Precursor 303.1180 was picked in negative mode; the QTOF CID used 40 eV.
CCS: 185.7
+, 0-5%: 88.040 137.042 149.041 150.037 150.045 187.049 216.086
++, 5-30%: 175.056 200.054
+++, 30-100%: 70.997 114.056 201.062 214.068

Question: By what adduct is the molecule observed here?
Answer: [M-H]-
Question: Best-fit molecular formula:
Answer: C16H20N2O2S
Question: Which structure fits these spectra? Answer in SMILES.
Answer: Cc1ccc(-c2nc(C)c(C(C)N(C)CC(=O)O)s2)cc1
